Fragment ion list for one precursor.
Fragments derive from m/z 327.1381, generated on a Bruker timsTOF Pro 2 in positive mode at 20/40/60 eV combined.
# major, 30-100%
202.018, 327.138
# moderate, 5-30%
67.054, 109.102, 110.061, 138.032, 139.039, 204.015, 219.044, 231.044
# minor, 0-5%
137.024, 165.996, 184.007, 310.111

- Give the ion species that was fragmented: [M+H]+
- Anyone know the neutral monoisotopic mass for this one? 326.1300
- Formula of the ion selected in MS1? C15H23N2O4S+
- Precursor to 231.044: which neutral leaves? C7H12
- What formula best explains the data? C15H22N2O4S
- Rings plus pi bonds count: 6
- Canonical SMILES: Cc1oc(C)c(S(N)(=O)=O)c1C(=O)NCCC1=CCCCC1
- Annotated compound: N-[2-(cyclohex-1-en-1-yl)ethyl]-2,5-dimethyl-4-sulfamoylfuran-3-carboxamide
